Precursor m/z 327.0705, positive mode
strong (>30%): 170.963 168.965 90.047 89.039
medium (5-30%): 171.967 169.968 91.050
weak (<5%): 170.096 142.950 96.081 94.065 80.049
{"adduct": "[M+H]+", "formula": "C14H19BrN2O2", "fragments": "168.965 C7H6Br+; 96.081 C6H10N+; 90.047 C7H6+; 89.039 C7H5+", "smiles": "NC(=O)CC1(O)CCCN(Cc2ccccc2Br)C1", "instrument": "Bruker timsTOF Pro 2", "collision_energy": "60 eV", "ccs": "160.0"}
